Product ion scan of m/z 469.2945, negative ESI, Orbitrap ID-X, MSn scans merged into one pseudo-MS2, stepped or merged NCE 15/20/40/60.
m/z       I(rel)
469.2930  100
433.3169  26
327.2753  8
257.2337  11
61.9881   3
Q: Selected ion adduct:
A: [M+Cl]-
Q: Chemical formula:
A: C24H42N4O3
Q: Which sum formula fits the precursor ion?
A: C24H42ClN4O3-
Q: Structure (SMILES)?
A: CCCC(=O)NC(Cc1ccc(O)cc1)C(=O)NCCCCCCCNCCCCN
Q: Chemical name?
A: Philanthotoxin-74
